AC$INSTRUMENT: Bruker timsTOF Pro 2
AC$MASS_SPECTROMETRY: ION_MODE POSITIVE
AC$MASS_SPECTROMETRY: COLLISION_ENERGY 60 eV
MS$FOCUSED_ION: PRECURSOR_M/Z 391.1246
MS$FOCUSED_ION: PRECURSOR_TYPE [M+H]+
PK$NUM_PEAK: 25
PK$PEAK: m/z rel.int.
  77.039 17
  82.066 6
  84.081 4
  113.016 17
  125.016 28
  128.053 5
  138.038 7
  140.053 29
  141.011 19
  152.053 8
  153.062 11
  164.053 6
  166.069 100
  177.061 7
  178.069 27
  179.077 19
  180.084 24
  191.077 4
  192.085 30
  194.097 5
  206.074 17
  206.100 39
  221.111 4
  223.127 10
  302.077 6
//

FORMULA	C20H23ClN2O2S
SMILES	O=C(O)C(c1cccc(Cl)c1)N1CCC(c2nc3c(s2)CCCC3)CC1
NAME	2-(3-chlorophenyl)-2-[4-(4,5,6,7-tetrahydro-1,3-benzothiazol-2-yl)piperidin-1-yl]acetic acid
